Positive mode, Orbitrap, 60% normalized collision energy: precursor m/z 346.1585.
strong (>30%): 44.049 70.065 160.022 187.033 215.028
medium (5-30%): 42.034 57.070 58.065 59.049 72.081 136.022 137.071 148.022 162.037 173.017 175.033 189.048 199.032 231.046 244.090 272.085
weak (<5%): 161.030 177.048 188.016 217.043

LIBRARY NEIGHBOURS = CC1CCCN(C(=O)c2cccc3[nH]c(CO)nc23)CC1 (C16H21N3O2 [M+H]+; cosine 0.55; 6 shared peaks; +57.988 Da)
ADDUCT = [M+H]+
FORMULA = C18H23N3O2S
PRECURSOR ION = C18H24N3O2S+
DIAGNOSTIC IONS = 57.070 = butyl cation
GROUPS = ketone; benzene ring; thiazole
SMILES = CCCCOCCCN1CC(=O)C(c2nc3ccccc3s2)=C1N
NAME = (Chimeric precursor selection)
